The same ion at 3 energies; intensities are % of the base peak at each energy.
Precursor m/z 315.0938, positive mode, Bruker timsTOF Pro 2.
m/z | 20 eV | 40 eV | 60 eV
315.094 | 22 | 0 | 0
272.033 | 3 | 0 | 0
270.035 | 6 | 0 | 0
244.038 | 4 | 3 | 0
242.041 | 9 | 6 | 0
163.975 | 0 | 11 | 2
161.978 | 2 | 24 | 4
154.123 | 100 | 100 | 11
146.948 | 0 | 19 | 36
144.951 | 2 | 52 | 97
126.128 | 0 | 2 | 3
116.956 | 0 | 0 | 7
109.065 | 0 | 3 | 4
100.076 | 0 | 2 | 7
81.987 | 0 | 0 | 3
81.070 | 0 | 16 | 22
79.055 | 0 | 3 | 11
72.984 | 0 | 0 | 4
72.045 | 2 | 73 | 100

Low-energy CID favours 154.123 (C9H16NO+), whereas high-energy CID favours 72.045 (C3H6NO+).
Adduct: [M+H]+
Fragments: 161.978 C5H5ClNOS+; 154.123 C9H16NO+; 144.951 C5H2ClOS+; 81.070 C6H9+; 79.055 C6H7+; 72.045 C3H6NO+
Formula: C14H19ClN2O2S
Smiles: CN(C)C(=O)C1CCCC(NC(=O)c2sccc2Cl)C1
